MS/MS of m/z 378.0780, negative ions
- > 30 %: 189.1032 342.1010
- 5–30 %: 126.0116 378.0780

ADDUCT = [M+Cl]-
FORMULA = C18H18ClN3O2
PRECURSOR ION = C18H18Cl2N3O2-
SMILES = O=C(Nc1ccc(C(=O)N2CCCC2)cc1)Nc1cccc(Cl)c1
INSTRUMENT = Orbitrap ID-X
COLLISION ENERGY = NCE 15%
